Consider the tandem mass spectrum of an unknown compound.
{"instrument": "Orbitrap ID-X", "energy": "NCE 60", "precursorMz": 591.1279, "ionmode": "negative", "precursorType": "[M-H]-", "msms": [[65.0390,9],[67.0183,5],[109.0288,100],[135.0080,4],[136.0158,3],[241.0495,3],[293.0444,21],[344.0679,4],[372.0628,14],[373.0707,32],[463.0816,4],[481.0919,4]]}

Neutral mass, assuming [M-H]-: 591.1279 + 1.0073 = 592.1352 Da.
Even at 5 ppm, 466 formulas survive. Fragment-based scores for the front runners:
C31H24N6O3S2 +0.1 ppm, 100%
C33H27F3O3S2 -0.3 ppm, 100%
C34H24O10 -3.0 ppm, 100%
Result: C34H24O10 (-3.0 ppm, RDBE 23). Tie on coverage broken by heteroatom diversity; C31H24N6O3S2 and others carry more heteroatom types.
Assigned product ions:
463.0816 C28H15O7-, loss of C6H8O3
373.0707 C22H13O6-, loss of C12H10O4
372.0628 C22H12O6-, loss of C12H11O4
344.0679 C21H12O5-, loss of C13H11O5
293.0444 C17H9O5-, loss of C17H14O5
135.0080 C7H3O3-, loss of C27H20O7
109.0288 C6H5O2-, loss of C28H18O8
67.0183 C4H3O-, loss of C30H20O9
65.0390 C5H5-, loss of C29H18O10
Answer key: Mulberrofuran q (C34H24O10); SMILES Oc1ccc(C23Oc4cc(-c5cc6ccc(O)cc6o5)cc(O)c4C4C(=O)C5(C)CC(c6ccc(O)cc6O5)C42O3)c(O)c1
Source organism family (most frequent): Moraceae
